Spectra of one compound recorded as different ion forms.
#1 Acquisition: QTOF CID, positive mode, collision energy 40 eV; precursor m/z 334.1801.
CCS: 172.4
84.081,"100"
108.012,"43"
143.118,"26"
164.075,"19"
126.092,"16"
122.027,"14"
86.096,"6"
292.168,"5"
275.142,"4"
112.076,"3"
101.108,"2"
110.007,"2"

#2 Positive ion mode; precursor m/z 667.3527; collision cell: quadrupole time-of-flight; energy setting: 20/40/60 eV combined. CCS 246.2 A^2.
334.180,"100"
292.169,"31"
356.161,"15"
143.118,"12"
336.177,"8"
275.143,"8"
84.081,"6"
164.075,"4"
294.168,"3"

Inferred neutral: 333.1728 from 334.1801 as [M+H]+; 333.1727 from 667.3527 as [2M+H]+
Chemical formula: C14H27N3O4S. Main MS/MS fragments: from the [2M+H]+ precursor, 334.180 C14H28N3O4S+, 292.169 C12H26N3O3S+, 164.075 C6H14NO2S+, 143.118 C7H15N2O+, 84.081 C5H10N+. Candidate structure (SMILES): CC(=O)NC1CCCN(C(=O)C(CC(C)C)NS(C)(=O)=O)C1.
